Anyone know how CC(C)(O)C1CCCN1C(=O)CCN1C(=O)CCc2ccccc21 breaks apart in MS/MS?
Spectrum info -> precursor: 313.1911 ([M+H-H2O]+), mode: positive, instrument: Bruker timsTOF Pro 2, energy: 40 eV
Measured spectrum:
strong (>30%): 112.1123
medium (5-30%): 166.1231 160.0764 132.0812
Collision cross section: 171.6
